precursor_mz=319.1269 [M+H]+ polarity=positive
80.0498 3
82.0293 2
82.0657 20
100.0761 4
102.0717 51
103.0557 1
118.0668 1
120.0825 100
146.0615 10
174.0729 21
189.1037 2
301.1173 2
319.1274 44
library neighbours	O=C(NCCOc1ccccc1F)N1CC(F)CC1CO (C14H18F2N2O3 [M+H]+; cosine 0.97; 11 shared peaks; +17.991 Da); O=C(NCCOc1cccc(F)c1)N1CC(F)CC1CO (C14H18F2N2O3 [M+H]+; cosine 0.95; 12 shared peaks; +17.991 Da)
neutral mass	318.1191
formula	C14H17F3N2O3
groups	alcohol; urea; benzene ring; pyrrolidine; aryl fluoride
smiles	O=C(NCCOc1ccc(F)cc1F)N1CC(F)CC1CO
instrument	Bruker timsTOF Pro 2
collision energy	20/40/60 eV combined
ccs	168.1
